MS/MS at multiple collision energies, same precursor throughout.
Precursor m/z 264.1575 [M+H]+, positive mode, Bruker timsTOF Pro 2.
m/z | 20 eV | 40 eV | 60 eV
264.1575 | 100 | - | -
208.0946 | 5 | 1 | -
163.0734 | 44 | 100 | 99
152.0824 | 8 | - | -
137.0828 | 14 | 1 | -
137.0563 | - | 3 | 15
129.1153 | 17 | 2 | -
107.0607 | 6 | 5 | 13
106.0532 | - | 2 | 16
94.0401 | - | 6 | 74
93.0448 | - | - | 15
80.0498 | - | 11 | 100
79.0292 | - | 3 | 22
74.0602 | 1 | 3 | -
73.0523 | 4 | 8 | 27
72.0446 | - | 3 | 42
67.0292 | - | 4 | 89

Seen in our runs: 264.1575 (C11H18N7O+) tops the low-energy scan, 80.0498 (C5H6N+) tops the high-energy scan.
{"formula": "C11H17N7O", "smiles": "C(=O)(NC(C)(C)C)C(C)Nc1ccc2nnnn2n1", "name": "N-tert-butyl-2-({[1,2,3,4]tetrazolo[1,5-b]pyridazin-6-yl}amino)propanamide"}
